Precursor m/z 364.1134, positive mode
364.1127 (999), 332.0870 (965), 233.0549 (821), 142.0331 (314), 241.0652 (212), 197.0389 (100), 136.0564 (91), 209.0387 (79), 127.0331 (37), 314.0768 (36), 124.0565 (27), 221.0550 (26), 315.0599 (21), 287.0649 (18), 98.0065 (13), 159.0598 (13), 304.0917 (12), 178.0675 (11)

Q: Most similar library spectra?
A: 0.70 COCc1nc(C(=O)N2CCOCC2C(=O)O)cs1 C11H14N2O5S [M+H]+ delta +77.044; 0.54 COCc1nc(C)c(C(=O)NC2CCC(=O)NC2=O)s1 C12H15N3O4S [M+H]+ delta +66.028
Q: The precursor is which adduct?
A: [M+H]+
Q: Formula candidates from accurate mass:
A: C25H14FNO (+0.5 ppm), C17H18FN3O3S (+2.3 ppm), C10H21ClF2N5O3P (+6.2 ppm); 105 CHNOPSFCl formulas within 10 ppm
Q: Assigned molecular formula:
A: C17H18FN3O3S
Q: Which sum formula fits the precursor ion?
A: C17H19FN3O3S+
Q: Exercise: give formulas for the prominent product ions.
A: 332.0870 C16H15FN3O2S+, 314.0768 C16H13FN3OS+, 136.0564 C8H7FN+
Q: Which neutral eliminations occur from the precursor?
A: CH4O (methanol) to 332.0870
Q: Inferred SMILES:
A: COCc1nc(CNC(=O)C2CC(=O)N(c3ccccc3F)C2)cs1
Q: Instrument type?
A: Bruker timsTOF Pro 2
Q: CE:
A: 20 eV
Q: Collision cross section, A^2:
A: 178.1
